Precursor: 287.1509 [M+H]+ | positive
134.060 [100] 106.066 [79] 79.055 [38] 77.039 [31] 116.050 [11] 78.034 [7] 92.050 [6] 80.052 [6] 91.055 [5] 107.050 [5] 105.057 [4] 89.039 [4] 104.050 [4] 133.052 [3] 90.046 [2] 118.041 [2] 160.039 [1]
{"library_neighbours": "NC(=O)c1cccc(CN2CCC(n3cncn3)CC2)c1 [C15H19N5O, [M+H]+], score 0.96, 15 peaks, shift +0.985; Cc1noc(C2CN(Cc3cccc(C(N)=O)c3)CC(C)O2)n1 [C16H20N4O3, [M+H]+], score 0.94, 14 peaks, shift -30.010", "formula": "C15H18N4O2", "precursor_ion": "C15H19N4O2+", "smiles": "n1nc(CN(C)Cc2cccc(C(N)=O)c2)oc1C1CC1", "instrument": "Bruker timsTOF Pro 2", "collision_energy": "60 eV", "ccs": "164.8"}
